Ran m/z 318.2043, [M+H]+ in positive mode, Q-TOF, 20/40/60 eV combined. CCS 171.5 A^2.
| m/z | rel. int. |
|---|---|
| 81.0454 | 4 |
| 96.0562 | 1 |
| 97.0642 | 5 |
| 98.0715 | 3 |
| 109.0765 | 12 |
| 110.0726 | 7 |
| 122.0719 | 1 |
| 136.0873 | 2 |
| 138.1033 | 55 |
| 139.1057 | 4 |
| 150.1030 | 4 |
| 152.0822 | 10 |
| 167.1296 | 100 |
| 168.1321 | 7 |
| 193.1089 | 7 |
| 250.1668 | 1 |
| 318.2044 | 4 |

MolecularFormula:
C15H23N7O
Structure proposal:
Cn1cnnc1C1CCCN(C(=O)NCCCn2cccn2)C1
Which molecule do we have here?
3-(4-methyl-4H-1,2,4-triazol-3-yl)-N-[3-(1H-pyrazol-1-yl)propyl]piperidine-1-carboxamide
